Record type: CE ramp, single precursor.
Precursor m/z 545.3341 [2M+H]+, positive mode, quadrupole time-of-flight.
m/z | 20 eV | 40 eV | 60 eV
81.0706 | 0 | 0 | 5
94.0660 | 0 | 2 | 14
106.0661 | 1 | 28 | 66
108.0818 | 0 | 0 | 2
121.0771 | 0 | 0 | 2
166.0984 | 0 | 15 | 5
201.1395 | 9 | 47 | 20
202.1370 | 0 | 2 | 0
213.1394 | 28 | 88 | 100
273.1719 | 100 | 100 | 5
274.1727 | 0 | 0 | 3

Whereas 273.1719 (C15H21N4O+) is the most intense fragment under gentle conditions, 213.1394 (C14H17N2+) prevails under harsh ones.
FRAGMENTS: 273.1719 C15H21N4O+; 213.1394 C14H17N2+; 201.1395 C13H17N2+; 166.0984 C8H12N3O+; 106.0661 C7H8N+; 94.0660 C6H8N+
FORMULA: C15H20N4O
SMILES: N#CC1CCCC(Nc2ccc(CNC(N)=O)cc2)C1
